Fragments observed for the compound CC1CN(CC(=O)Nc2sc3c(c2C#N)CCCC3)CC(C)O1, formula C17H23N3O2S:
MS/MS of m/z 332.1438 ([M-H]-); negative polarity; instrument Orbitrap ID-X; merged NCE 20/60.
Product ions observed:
Big peaks [above 30% of base peak]: m/z 150.0375 [C8H8NS-], 332.1438 [C17H22N3O2S-]
Mid-size peaks [5-30%]: m/z 176.0404 [C9H8N2S-]
Small peaks [below 5%]: m/z 149.0170 [C7H5N2S-], 149.0300 [C8H7NS-], 304.1117 [C15H18N3O2S-]
